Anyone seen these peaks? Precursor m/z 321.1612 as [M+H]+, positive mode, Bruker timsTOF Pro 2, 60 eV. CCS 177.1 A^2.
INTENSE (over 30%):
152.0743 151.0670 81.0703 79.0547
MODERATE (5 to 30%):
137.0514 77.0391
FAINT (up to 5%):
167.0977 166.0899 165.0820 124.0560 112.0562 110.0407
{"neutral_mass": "320.1536", "precursor_ion": "C17H22FN2O3+", "fragments": "152.0743 C8H9FN2+; 151.0670 C8H8FN2+; 137.0514 C7H6FN2+; 81.0703 C6H9+; 79.0547 C6H7+", "diagnostic_ions": "77.0391 = phenyl", "formula": "C17H21FN2O3", "rdbe": "8", "groups": "carboxylic acid; amide; aniline nitrogen; benzene ring; aryl fluoride", "smiles": "C1CC(C(=O)N2CCN(C)c3cc(F)ccc32)CCC1C(=O)O", "name": "4-(6-fluoro-4-methyl-1,2,3,4-tetrahydroquinoxaline-1-carbonyl)cyclohexane-1-carboxylic acid"}
